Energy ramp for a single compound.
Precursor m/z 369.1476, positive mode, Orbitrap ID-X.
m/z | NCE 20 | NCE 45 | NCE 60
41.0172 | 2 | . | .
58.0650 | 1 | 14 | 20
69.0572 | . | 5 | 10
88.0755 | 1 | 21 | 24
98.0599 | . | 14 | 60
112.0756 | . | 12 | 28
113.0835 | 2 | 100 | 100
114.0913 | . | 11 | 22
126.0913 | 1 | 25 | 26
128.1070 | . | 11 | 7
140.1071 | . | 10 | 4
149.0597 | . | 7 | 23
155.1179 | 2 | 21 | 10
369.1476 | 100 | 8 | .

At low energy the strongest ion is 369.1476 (C17H25N2O5S+), but at high energy 113.0835 (C6H11NO+) outgrows it.
1. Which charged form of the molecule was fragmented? [M+H]+
2. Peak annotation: 155.1179 C8H15N2O+; 149.0597 C9H9O2+; 128.1070 C7H14NO+; 126.0913 C7H12NO+; 114.0913 C6H12NO+; 113.0835 C6H11NO+; 112.0756 C6H10NO+; 98.0599 C5H8NO+
3. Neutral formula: C17H24N2O5S
4. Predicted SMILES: Cc1cc(S(=O)(=O)N2CCC3OCCN(C)C3C2)cc(C(=O)O)c1C
